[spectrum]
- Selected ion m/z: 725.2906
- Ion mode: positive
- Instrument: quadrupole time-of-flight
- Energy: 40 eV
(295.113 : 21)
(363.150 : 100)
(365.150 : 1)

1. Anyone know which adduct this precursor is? [2M+H]+
2. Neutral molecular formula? C17H22N4O3S
